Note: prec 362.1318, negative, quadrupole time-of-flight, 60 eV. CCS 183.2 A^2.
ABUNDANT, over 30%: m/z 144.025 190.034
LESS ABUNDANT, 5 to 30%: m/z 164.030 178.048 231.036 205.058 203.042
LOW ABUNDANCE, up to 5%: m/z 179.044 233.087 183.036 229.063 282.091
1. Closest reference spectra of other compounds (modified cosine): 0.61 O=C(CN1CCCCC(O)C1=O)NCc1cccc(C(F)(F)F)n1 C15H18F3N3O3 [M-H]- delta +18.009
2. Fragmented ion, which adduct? [M+HCOO]-
3. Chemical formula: C17H17F2N3O
4. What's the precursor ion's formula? C18H18F2N3O3-
5. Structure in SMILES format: O=C(NC1CC1)C1CCCN1c1ccnc2c(F)cc(F)cc12
